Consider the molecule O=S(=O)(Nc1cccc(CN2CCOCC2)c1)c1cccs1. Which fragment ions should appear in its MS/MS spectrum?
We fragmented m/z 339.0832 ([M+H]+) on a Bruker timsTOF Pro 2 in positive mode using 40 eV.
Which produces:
LARGE (over 30%): 154.0659; 155.0735; 188.0537; 161.0429; 173.0303; 187.0459 | MEDIUM (5 to 30%): 143.0734 [C10H9N+]; 144.0811 [C10H10N+]; 171.0270; 218.0279; 186.0381; 104.0500 [C7H6N+]; 142.0658 [C10H8N+]; 128.0626 [C10H8+]; 115.0549 [C9H7+] | SMALL (up to 5%): 86.0603 [C4H8NO+]
CCS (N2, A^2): 174.0
